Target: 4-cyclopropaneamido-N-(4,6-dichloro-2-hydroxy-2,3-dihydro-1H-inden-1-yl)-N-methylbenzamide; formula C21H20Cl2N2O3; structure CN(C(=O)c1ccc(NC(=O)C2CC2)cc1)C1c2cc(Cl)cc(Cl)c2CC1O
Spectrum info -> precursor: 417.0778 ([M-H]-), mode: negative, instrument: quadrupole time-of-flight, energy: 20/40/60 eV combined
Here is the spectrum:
92.0509 3 C6H6N-
159.0686 13
160.0768 35 C10H10NO-
217.0982 45 C12H13N2O2-
223.9669 10 C10H4Cl2NO-
384.0449 50 C20H14Cl2N2O2-
399.0677 35 C21H17Cl2N2O2-
417.0774 100 C21H19Cl2N2O3-
CCS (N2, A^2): 208.5
